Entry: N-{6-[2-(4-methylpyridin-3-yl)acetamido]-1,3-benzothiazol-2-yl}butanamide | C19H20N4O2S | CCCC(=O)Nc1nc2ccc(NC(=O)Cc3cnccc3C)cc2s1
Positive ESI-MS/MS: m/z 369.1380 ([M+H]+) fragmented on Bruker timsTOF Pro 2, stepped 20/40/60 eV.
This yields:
tall: 106.0654,107.0727,134.0603,299.0964,369.1386. medium: 165.0358,166.0437,301.0947. short: 77.0384,79.0538,133.0640,351.1282.
CCS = 192.5
